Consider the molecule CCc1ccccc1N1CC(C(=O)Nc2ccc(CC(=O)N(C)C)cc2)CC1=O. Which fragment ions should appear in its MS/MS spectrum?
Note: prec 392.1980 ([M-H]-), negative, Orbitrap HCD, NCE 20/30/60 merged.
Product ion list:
53.003:2
156.081:3
159.068:14
174.092:3
177.103:11
202.087:4
231.113:31
259.108:100
392.198:8
